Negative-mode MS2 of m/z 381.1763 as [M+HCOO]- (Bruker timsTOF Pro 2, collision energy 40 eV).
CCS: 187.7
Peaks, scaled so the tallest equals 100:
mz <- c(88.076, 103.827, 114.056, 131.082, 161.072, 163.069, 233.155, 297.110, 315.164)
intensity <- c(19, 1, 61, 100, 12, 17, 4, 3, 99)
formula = C14H23F3N4O2
smiles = FC(F)(F)Cn1nc(C)c(C(C)NC(=O)NCC(C)(C)O)c1C
